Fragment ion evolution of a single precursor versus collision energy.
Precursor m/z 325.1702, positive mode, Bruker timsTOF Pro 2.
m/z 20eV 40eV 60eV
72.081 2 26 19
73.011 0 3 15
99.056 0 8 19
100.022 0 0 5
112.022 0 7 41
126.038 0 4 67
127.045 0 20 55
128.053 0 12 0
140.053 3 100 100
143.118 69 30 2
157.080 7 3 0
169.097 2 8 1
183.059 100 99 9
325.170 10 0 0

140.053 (C7H10NS+) becomes the base peak at high energy, while 183.059 (C8H11N2OS+) holds that role at low energy.
Adduct	[M+H]+
Fragments	183.059 C8H11N2OS+, 143.118 C7H15N2O+, 140.053 C7H10NS+, 128.053 C6H10NS+, 127.045 C6H9NS+, 126.038 C6H8NS+, 112.022 C5H6NS+, 99.056 C4H7N2O+
Formula	C15H24N4O2S
Smiles	Cc1csc(C(C)CNC(=O)NC2CCN(C(C)C)C2=O)n1
